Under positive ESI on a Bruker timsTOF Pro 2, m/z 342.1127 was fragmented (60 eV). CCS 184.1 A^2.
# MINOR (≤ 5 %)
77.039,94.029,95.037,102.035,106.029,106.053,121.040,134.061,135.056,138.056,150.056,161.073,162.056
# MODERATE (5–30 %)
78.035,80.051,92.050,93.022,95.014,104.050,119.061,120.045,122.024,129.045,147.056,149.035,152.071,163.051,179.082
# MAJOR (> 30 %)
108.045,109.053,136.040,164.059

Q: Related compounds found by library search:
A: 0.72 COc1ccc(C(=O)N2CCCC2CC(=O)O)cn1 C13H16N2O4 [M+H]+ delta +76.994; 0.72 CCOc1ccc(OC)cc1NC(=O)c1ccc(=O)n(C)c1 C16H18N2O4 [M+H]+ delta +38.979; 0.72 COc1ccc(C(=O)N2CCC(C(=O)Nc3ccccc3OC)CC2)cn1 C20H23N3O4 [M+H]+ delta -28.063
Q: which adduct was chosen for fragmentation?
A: [M+H]+
Q: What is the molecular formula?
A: C14H19N3O5S
Q: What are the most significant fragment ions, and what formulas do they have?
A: 179.082 C9H11N2O2+; 164.059 C8H8N2O2+; 149.035 C7H5N2O2+; 147.056 C8H7N2O+; 136.040 C7H6NO2+; 122.024 C6H4NO2+; 109.053 C6H7NO+; 108.045 C6H6NO+
Q: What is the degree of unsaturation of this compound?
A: 7
Q: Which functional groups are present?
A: amide; sulfone; methoxy; pyridine
Q: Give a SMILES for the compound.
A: COc1ccc(C(=O)NC(C)C(=O)N2CCS(=O)(=O)CC2)cn1
Q: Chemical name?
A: N-[1-(1,1-dioxo-1lambda6-thiomorpholin-4-yl)-1-oxopropan-2-yl]-6-methoxypyridine-3-carboxamide
